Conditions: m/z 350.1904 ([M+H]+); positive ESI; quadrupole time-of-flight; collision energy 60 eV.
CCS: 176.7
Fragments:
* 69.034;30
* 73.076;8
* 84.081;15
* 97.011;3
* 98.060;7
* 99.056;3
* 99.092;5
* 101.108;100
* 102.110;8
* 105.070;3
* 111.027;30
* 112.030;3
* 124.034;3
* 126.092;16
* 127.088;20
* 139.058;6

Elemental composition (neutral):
C18H27N3O2S
Any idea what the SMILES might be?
Cc1ccc(CC(C)NC(=O)N2CCCN(C(=O)C3CC3)CC2)s1
